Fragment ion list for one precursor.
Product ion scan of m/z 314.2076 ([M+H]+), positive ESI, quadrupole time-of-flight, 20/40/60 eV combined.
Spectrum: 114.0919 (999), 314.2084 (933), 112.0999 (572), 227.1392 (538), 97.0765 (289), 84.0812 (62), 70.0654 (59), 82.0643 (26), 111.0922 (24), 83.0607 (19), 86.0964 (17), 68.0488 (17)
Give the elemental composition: C15H27N3O4
Best-matching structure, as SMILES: O=C(O)C1(N2CCN(CCN3CCOCC3)CC2)CCOC1
